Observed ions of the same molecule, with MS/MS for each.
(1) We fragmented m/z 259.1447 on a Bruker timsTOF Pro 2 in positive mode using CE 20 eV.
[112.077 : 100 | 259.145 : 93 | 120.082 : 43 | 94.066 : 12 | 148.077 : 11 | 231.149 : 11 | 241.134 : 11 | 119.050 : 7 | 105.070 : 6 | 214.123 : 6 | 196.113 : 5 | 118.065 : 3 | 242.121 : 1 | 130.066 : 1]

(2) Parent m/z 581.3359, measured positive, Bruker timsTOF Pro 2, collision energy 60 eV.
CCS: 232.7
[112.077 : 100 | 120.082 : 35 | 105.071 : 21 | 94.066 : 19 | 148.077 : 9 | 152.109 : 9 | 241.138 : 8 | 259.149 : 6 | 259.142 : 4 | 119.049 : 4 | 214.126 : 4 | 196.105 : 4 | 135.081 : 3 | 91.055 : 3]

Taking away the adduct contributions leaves 290.1636 from 259.1447 as [M+H-CH3OH]+; 290.1643 from 581.3359 as [2M+H]+.
formula: C16H22N2O3
fragments: from the [M+H-CH3OH]+ precursor, 231.149 C14H19N2O+, 148.077 C9H10NO+, 120.082 C8H10N+, 112.077 C6H10NO+, 94.066 C6H8N+
smiles: COCc1ccccc1CNC(=O)C1CC2OCCC2N1
